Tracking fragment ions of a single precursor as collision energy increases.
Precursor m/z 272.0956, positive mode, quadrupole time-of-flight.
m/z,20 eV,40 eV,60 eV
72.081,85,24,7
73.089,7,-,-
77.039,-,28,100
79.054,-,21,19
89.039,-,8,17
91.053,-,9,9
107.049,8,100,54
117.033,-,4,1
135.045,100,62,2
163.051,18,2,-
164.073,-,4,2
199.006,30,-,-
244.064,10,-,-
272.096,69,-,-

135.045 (C8H7O2+) rules the low-energy spectrum, and 77.039 (C6H5+) rules the high-energy one.
Q: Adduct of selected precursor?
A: [M+H]+
Q: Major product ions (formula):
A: 199.006 C8H7O4S+; 135.045 C8H7O2+; 107.049 C7H7O+; 89.039 C7H5+; 79.054 C6H7+; 77.039 C6H5+; 72.081 C4H10N+
Q: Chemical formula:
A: C12H17NO4S
Q: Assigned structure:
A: CCN(CC)S(=O)(=O)c1cc(C(=O)O)ccc1C
